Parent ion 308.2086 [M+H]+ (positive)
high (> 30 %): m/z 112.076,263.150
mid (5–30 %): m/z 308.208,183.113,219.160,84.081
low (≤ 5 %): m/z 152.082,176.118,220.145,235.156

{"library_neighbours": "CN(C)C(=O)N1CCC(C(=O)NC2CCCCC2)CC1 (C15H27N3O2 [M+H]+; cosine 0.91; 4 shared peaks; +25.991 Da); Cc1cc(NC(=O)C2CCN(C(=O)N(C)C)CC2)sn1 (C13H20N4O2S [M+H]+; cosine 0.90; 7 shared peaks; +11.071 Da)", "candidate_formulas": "C15H25N5O2 (+1.6 ppm), C13H30N3O3P (-3.8 ppm), C10H26ClN9 (+4.4 ppm); 9 CHNOPSFCl formulas within 10 ppm", "formula": "C15H25N5O2", "fragments": "263.150 C13H19N4O2+, 219.160 C12H19N4+, 183.113 C9H15N2O2+, 176.118 C10H14N3+, 152.082 C7H10N3O+, 112.076 C6H10NO+, 84.081 C5H10N+", "diagnostic_ions": "84.081 = tetrahydropyridinium (piperidine type)", "smiles": "CCc1nn(C)cc1NC(=O)C1CCN(C(=O)N(C)C)CC1", "instrument": "Bruker timsTOF Pro 2", "collision_energy": "20 eV", "ccs": "178.2"}
